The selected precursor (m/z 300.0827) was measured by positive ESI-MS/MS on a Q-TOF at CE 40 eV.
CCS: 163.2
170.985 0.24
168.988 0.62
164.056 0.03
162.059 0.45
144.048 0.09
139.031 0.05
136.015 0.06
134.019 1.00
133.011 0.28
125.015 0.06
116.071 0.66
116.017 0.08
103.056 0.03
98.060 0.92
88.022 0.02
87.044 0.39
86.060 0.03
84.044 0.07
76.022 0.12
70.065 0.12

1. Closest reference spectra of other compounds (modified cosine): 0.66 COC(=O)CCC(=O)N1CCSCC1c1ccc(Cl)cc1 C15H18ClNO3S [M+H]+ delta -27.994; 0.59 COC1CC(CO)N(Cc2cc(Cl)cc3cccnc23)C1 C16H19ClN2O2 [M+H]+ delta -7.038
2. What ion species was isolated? [M+H]+
3. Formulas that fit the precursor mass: C7H9F4N7O2 (+0.1 ppm), C12H12ClF2N5 (+1.7 ppm), C14H18ClNO2S (+2.5 ppm), C9H12F3N3O5 (+8.4 ppm), C17H14FNOS (-8.7 ppm); 50 CHNOPSFCl formulas within 10 ppm
4. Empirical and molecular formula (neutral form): C14H18ClNO2S
5. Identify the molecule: 4-[3-(4-chlorophenyl)thiomorpholin-4-yl]butanoic acid
6. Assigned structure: c1cc(Cl)ccc1C1CSCCN1CCCC(=O)O
